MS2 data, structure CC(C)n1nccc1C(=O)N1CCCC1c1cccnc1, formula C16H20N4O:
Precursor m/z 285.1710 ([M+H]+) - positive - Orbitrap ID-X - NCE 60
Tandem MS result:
Peak | m/z | Abundance
--- | --- | ---
1 | 70.0648 | 2
2 | 80.0491 | 8
3 | 95.0236 | 100
4 | 106.0648 | 4
5 | 115.0539 | 14
6 | 117.0569 | 21
7 | 118.0648 | 4
8 | 119.0726 | 2
9 | 120.0804 | 9
10 | 130.0648 | 29
11 | 132.0804 | 44
12 | 137.0706 | 3
13 | 147.0913 | 2
14 | 149.1070 | 12
